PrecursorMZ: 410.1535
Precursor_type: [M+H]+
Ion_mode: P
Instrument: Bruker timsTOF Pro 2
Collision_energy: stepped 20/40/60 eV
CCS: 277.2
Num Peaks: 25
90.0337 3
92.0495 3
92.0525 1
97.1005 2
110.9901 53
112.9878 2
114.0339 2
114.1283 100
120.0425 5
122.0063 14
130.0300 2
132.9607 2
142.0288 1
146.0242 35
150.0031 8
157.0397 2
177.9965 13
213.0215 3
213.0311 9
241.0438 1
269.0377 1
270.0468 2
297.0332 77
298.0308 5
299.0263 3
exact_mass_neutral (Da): 409.1460. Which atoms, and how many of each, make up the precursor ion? C22H24N3O3S+. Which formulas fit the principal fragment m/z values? 297.0332 C15H9N2O3S+; 146.0242 C8H4NO2+; 114.1283 C7H16N+. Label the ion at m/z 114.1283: C7H16N+. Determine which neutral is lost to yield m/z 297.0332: C7H15N. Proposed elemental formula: C22H23N3O3S. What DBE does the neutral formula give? 13. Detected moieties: amide; benzene ring; piperidine; thiophene. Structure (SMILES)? CC1CC(C)CN(C(=O)c2ccccc2NC(=O)c2ncoc2-c2cccs2)C1.
